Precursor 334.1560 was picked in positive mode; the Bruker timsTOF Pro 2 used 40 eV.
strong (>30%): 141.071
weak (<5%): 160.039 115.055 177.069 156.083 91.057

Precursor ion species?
[M+H]+
Monoisotopic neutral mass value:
333.1477
Elemental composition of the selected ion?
C20H20N3O2+
Which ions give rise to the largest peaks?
160.039 C9H6NO2+, 141.071 C11H9+
Anyone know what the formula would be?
C20H19N3O2
Structural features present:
amide; urea; benzene ring
Suggested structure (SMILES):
NC(=O)c1cccc(CNC(=O)NCc2ccc3ccccc3c2)c1
